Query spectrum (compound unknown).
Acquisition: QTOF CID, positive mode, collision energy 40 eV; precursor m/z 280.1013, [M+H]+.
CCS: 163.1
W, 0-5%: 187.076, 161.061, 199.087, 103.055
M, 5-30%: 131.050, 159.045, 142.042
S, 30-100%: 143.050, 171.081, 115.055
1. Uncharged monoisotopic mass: 279.0929
2. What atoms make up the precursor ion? C14H18NO3S+
3. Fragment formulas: 171.081 C12H11O+; 143.050 C10H7O+; 142.042 C10H6O+; 115.055 C9H7+
4. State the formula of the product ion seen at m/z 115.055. C9H7+
5. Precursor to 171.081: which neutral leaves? C2H7NO2S
6. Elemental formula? C14H17NO3S
7. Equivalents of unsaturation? 7
8. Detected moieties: sulfonamide; benzene ring
9. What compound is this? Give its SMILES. CCOc1ccc2cc(S(=O)(=O)N(C)C)ccc2c1
10. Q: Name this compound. 6-ethoxy-N,N-dimethylnaphthalene-2-sulfonamide
